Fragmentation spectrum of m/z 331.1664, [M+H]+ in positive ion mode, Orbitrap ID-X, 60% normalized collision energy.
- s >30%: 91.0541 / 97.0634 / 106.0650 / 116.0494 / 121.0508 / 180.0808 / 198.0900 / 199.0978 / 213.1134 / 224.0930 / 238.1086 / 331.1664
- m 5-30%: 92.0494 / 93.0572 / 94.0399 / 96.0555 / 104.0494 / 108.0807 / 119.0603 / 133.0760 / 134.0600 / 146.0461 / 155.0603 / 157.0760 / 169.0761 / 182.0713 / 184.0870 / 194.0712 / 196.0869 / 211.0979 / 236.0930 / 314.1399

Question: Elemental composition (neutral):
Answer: C19H18N6
Question: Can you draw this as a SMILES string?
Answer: Cc1ccccc1Nc1nc(Nc2ccccc2)nc2c1cnn2C
